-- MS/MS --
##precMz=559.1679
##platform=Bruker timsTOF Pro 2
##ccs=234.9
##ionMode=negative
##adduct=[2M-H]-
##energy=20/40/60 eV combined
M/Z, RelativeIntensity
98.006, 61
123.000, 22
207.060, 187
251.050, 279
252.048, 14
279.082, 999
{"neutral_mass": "280.0882", "formula": "C13H16N2O3S", "precursor_ion": "C26H31N4O6S2-", "fragments": "207.060 C10H11N2OS-, 98.006 C4H4NS-", "smiles": "Cc1csc(C2(NC(=O)C3CC3C(=O)O)CCC2)n1"}
